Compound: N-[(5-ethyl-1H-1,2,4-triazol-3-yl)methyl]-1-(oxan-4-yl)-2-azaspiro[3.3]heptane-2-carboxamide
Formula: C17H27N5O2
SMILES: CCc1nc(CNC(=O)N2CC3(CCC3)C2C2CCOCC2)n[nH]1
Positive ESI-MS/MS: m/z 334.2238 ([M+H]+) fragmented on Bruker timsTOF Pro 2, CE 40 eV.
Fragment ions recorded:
110.0720 100 C5H8N3+
153.0776 21 C6H9N4O+
127.0983 17 C5H11N4+
93.0706 6 C7H9+
91.0550 5 C7H7+
79.0549 5 C6H7+
105.0706 4 C8H9+
CCS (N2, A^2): 185.2
